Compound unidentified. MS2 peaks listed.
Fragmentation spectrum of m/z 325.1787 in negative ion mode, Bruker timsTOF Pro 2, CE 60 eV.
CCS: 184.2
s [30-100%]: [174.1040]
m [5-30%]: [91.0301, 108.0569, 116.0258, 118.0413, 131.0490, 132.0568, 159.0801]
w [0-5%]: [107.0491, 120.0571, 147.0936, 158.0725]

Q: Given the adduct [M-H]-, what is the neutral mass? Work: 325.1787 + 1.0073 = 326.1860 Da.
Mass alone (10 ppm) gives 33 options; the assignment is C17H22N6O, error +1.4 ppm, RDBE 10.
Peak-by-peak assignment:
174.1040 C10H12N3-, loss of C7H9N3O
118.0413 C6H4N3-, loss of C11H17N3O
116.0258 C6H2N3-, loss of C11H19N3O
108.0569 C5H6N3-, loss of C12H15N3O
91.0301 C5H3N2-, loss of C12H18N4O
Bond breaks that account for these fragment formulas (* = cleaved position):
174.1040 *Nc1nc(C(C)(C)C)ccc1C#N
118.0413 *Nc1nc(*)ccc1C#N
116.0258 *Nc1nc(*)ccc1C#N
Match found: C17H22N6O / n1cn[nH]c1C1OCCC1CNc1nc(C(C)(C)C)ccc1C#N
